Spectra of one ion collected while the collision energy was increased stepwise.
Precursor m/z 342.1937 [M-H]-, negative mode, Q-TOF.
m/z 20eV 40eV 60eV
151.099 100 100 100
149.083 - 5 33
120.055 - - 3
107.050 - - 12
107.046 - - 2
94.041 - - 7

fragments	151.099 C7H11N4-, 149.083 C7H9N4-, 107.050 C7H7O-
formula	C18H25N5O2
smiles	COc1ccc(C)cc1C(C)NC(=O)N1CCC(c2nnc[nH]2)CC1
